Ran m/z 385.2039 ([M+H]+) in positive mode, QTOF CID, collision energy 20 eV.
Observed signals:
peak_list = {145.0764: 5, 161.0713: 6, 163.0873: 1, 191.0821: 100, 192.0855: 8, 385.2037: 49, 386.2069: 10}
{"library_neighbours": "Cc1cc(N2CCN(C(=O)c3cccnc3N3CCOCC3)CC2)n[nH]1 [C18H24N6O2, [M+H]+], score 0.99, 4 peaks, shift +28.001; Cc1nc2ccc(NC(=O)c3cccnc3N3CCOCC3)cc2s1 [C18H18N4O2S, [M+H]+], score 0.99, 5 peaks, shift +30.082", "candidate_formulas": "C12H28N6O8 (-0.6 ppm), C21H25FN4O2 (+1.2 ppm), C18H29ClF4N2 (+2.8 ppm), C11H26F2N10OS (-3.5 ppm), C16H28N6O3S (+5.9 ppm); 69 CHNOPSFCl formulas within 10 ppm", "formula": "C21H25FN4O2", "precursor_ion": "C21H26FN4O2+", "fragments": "191.0821 C10H11N2O2+, 161.0713 C9H9N2O+, 145.0764 C9H9N2+", "groups": "amide, aniline nitrogen, benzene ring, pyridine, piperazine, morpholine, aryl fluoride", "smiles": "c1cccc(F)c1N1CCN(C(=O)c2cccnc2N2CCOCC2)C(C)C1"}
